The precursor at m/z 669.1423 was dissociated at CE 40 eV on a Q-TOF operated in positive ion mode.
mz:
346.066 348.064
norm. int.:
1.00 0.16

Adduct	[2M+Na]+
Formula	C14H17N3O2S2
